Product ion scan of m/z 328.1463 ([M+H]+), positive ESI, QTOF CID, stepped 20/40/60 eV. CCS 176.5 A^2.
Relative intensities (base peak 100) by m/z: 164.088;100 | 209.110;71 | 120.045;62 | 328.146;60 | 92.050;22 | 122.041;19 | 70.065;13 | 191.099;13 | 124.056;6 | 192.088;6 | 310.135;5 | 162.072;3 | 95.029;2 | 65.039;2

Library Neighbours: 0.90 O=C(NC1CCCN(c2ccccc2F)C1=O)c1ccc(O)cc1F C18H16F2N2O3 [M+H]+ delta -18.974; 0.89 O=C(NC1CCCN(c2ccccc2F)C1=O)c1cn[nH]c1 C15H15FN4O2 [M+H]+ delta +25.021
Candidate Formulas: C18H18FN3O2 (+2.2 ppm), C10H22FN5O4S (+4.2 ppm), C18H21N3OS (-4.6 ppm); 41 CHNOPSFCl formulas within 10 ppm
Formula: C18H18FN3O2
Fragments: 209.110 C11H14FN2O+; 164.088 C10H11FN+; 120.045 C7H6NO+
Smiles: O=C(Cc1cccnc1)NC1CCCN(c2ccccc2F)C1=O
